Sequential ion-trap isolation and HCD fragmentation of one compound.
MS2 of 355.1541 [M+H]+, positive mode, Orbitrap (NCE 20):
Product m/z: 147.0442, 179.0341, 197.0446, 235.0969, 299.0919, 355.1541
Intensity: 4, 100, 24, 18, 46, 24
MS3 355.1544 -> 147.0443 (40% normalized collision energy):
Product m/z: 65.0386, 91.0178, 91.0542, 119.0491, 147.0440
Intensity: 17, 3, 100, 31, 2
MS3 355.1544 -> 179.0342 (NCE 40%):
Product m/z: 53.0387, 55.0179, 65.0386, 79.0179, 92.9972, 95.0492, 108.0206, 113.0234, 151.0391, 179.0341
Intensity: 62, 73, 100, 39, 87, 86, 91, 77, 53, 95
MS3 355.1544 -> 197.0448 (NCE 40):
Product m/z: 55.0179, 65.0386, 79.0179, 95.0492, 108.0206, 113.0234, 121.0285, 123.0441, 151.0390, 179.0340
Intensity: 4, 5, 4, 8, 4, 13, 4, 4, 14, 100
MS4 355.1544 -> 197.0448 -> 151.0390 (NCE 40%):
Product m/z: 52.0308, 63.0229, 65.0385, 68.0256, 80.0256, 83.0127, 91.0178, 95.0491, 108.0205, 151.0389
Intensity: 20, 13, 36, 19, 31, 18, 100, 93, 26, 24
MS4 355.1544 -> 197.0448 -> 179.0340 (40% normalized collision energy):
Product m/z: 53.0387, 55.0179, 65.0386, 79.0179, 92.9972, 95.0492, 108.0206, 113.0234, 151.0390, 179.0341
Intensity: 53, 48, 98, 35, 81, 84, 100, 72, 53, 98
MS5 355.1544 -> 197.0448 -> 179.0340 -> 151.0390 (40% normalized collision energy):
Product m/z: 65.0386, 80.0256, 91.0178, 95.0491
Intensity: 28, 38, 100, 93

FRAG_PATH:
C21H23O5+ -(C12H16O3)-> C9H7O2+
C21H23O5+ -(C12H16O)-> C9H7O4+
1. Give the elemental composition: C21H22O5
2. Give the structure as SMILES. COc1cc(O)c(CC=C(C)C)c2c1C(=O)CC(c1ccc(O)cc1)O2
3. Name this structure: Isoxanthohumol(Sophora)
